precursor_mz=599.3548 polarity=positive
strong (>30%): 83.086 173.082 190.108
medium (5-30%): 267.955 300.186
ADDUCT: [2M+H]+
NEUTRAL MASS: 299.1746
FORMULA: C16H21N5O
FRAGMENTS: 190.108 C9H12N5+, 173.082 C9H9N4+, 83.086 C6H11+
SMILES: N#Cc1cnc(NC2CCN(C(=O)C3CCCCC3)C2)cn1
INSTRUMENT: Bruker timsTOF Pro 2
COLLISION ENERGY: 60 eV
CCS: 287.6
